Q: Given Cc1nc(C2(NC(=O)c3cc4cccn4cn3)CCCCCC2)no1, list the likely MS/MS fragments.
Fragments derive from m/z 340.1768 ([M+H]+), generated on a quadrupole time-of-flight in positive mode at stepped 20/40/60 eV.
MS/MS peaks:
90.0344 <6.1>, 93.0704 <3.8>, 95.0862 <8.1>, 117.0456 <56.0>, 120.0817 <4.0>, 137.1083 <27.7>, 145.0407 <100.0>, 162.0673 <51.9>, 163.0634 <5.9>, 179.1189 <7.0>, 256.1452 <16.1>, 340.1777 <8.3>
CCS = 181.2
